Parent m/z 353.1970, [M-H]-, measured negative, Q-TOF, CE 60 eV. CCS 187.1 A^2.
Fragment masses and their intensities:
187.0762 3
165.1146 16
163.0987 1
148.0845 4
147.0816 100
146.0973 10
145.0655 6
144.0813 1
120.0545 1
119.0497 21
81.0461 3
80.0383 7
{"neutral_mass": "354.2056", "fragments": "165.1146 C8H13N4-; 147.0816 C10H11O-; 119.0497 C8H7O-", "formula": "C20H26N4O2", "rdbe": "10", "smiles": "O=C(COc1ccc2c(c1)CCCC2)N1CCN(Cc2ncc[nH]2)CC1"}
